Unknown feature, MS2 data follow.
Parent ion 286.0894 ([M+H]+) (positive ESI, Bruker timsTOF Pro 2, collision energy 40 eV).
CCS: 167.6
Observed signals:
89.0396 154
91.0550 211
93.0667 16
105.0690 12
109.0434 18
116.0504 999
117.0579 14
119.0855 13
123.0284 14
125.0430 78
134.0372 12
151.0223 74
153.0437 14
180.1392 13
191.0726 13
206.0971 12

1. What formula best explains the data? C16H15NO2S
2. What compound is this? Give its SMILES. S(=O)(=O)(Cc1ccc(C#N)cc1)c1cc(C)ccc1C
3. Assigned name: 4-[(2,5-dimethylbenzenesulfonyl)methyl]benzonitrile
